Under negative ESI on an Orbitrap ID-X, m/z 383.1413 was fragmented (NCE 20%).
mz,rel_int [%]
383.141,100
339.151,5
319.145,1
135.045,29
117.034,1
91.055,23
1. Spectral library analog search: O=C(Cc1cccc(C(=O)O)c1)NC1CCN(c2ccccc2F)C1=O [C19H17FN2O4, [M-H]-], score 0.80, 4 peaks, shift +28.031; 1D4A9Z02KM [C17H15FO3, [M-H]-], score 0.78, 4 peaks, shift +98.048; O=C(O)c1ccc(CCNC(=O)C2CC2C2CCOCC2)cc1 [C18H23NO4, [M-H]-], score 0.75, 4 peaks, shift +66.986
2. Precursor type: [M-H]-
3. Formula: C21H21FN2O4
4. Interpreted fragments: 339.151 C20H20FN2O2-, 135.045 C8H7O2-, 91.055 C7H7-
5. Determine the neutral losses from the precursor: CO2 (carbon dioxide) to 339.151
6. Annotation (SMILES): O=C(Cc1cccc(C(=O)O)c1)NC1CCN(C(=O)c2ccccc2F)CC1
